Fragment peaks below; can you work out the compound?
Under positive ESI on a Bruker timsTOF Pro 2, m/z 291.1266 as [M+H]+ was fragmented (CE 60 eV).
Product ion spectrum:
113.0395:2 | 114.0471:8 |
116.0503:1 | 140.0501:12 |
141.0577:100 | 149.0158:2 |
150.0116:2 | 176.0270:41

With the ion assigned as [M+H]+, the free molecule has mass 291.1266 - 1.0073 = 290.1193.
Note: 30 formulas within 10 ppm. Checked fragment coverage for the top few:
C16H19ClN2O +2.5 ppm, 100%
C14H18N4OS -2.8 ppm, 99%
C15H19N2O2P +3.1 ppm, 100%
C14H15FN4O2 +4.9 ppm, 100%
C17H14N4O +8.8 ppm, 100%
The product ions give C16H19ClN2O and C17H14N4O the same support; formula: C16H19ClN2O (+2.5 ppm, RDBE 8).
Fragment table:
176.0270 C10H7ClN+, loss of C6H13NO
141.0577 C10H7N+, loss of C6H13ClNO
140.0501 C10H6N+, loss of C6H14ClNO
Fragment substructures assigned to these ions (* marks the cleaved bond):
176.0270 *Cc1cc(Cl)cc2cccnc12
141.0577 *Cc1cc(*)cc2cccnc12
140.0501 *Cc1cc(*)cc2cccnc12
Structure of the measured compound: {1-[(6-chloroquinolin-8-yl)methyl]piperidin-4-yl}methanol, C16H19ClN2O, OCC1CCN(Cc2cc(Cl)cc3cccnc23)CC1.
